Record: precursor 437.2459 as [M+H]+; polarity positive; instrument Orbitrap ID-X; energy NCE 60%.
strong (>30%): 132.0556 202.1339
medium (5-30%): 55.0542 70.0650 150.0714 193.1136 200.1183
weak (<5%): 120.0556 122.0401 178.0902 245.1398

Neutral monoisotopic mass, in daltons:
436.2387
Can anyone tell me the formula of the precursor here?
C24H30FN6O+
Note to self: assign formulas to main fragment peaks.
150.0714 C9H9FN+, 132.0556 C7H6N3+, 70.0650 C4H8N+
What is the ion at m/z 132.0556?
C7H6N3+
Formula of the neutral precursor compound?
C24H29FN6O
Determine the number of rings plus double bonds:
13
Which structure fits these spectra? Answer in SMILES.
C1CN(Cc2nc(-c3ccc(N4CCC(C)CC4)nc3)no2)CCN1c1ccccc1F
